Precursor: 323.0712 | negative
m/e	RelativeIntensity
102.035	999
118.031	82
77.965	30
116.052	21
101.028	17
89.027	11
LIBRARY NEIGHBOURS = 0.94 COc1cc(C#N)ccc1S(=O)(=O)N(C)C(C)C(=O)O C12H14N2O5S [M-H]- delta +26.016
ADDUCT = [M-H]-
CANDIDATE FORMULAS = C9H19F2O8P (-0.3 ppm), C13H22FO2PS2 (+0.6 ppm), C14H16N2O5S (+1.5 ppm), C8H19Cl2FN4O4 (+5.4 ppm); 86 CHNOPSFCl formulas within 10 ppm
FORMULA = C14H16N2O5S
PRECURSOR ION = C14H15N2O5S-
SMILES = COCC1(C(=O)O)CCCN1S(=O)(=O)c1ccccc1C#N
NAME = 1-(2-cyanobenzenesulfonyl)-2-(methoxymethyl)pyrrolidine-2-carboxylic acid
INSTRUMENT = Bruker timsTOF Pro 2
COLLISION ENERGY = 60 eV
CCS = 166.6
